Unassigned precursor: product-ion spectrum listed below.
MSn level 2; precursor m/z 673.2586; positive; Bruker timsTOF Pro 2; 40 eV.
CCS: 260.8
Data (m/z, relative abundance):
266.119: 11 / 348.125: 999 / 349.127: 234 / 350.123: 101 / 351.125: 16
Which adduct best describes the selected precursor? [2M+Na]+. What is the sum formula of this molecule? C16H23NO4S. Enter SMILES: CC(CC)C(NS(=O)(=O)c1ccc2c(c1)CCC2)C(=O)OC. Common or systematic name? methyl 2-(2,3-dihydro-1H-indene-5-sulfonamido)-3-methylpentanoate.
